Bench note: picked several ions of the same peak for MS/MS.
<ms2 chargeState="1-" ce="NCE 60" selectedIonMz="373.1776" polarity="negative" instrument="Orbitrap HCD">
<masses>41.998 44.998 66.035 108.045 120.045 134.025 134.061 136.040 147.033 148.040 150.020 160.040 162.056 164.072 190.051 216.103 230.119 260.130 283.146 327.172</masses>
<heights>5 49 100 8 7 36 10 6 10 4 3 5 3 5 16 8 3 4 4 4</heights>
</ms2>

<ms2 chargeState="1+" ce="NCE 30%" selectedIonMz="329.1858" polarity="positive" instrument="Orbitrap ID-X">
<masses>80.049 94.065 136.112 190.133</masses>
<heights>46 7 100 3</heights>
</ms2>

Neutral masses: 328.1794 from 373.1776 as [M+HCOO]-, 328.1785 from 329.1858 as [M+H]+.
FORMULA	C19H24N2O3
FRAGMENTS	from the [M+H]+ precursor, 136.112 C9H14N+; 94.065 C6H8N+; 80.049 C5H6N+
SMILES	CC(C)CC(C(=O)Nc1ccc2c(c1)OCCCO2)n1cccc1
